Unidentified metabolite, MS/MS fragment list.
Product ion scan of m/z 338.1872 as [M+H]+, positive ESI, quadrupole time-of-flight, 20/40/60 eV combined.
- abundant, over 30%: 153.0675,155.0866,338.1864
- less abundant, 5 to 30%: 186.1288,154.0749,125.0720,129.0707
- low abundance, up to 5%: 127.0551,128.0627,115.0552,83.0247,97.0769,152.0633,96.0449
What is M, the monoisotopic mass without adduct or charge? 337.1790. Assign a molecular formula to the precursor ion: C20H24N3O2+. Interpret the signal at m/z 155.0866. C12H11+. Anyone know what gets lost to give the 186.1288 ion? C7H8N2O2. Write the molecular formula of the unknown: C20H23N3O2. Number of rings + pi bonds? 11. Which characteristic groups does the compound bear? amide, benzene ring. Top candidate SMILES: c1cccc2cccc(CCN(C)C(=O)CCCc3nc(C)no3)c12.
